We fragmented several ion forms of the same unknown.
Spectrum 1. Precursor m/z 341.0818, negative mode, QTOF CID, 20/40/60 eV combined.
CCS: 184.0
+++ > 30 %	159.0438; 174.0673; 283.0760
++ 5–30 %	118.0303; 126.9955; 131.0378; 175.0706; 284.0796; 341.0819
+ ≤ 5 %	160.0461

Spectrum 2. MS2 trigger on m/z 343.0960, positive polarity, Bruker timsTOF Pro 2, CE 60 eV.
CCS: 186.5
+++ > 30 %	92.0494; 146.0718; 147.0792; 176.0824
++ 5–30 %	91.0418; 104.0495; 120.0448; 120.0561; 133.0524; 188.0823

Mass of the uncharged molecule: 342.0891 from 341.0818 as [M-H]-, 342.0887 from 343.0960 as [M+H]+.
formula	C17H15ClN4O2
fragments	from the [M+H]+ precursor, 188.0823 C10H10N3O+; 176.0824 C9H10N3O+; 146.0718 C8H8N3+; 120.0448 C7H6NO+; 92.0494 C6H6N+
smiles	Cn1ncnc1-c1ccc(OCC(=O)Nc2cccc(Cl)c2)cc1
